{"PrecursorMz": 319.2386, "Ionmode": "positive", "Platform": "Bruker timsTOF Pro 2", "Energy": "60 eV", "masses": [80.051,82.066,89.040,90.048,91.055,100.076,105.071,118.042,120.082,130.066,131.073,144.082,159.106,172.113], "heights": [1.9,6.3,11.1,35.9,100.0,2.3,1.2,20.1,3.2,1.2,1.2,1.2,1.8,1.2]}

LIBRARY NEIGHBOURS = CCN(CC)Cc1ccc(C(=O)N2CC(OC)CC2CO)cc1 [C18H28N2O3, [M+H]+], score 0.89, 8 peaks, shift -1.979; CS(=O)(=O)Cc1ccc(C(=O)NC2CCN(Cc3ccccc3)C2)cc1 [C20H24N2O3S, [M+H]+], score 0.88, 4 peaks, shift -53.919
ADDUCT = [M+H]+
FORMULA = C19H30N2O2
FRAGMENTS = 118.042 C8H6O+; 91.055 C7H7+; 90.048 C7H6+
GROUPS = amide, tertiary amine, benzene ring, pyrrolidine
SMILES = CN(C)Cc1ccc(C(=O)N2CCCC2COC(C)(C)C)cc1
